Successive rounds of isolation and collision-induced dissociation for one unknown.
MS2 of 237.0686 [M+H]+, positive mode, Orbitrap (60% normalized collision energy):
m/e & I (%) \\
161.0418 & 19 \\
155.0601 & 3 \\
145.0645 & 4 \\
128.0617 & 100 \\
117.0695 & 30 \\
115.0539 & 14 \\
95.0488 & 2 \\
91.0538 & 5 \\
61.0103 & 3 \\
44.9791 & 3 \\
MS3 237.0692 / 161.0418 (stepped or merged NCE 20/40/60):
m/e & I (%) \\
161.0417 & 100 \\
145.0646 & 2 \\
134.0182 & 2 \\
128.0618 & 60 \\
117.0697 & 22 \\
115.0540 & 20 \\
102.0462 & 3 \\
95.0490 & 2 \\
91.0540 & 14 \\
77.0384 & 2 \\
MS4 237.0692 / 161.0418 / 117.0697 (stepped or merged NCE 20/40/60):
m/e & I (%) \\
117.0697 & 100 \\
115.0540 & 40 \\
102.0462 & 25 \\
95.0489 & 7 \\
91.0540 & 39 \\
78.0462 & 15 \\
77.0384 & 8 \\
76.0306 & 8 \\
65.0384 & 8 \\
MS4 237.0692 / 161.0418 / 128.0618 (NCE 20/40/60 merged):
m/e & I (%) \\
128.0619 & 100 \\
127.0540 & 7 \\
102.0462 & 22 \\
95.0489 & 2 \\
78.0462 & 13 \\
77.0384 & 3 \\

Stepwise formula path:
C11H13N2O2S+, minus CH4N2O2 gives C10H9S+, minus CS gives C9H9+
C11H13N2O2S+, minus CH4N2O2 gives C10H9S+, minus HS gives C10H8+
Question: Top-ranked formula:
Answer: C11H12N2O2S
Question: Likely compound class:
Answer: Benzothiophenes / 1-benzothiophenes
Question: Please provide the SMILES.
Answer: CC(c1cc2ccccc2s1)N(O)C(N)=O
Question: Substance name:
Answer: Zileuton
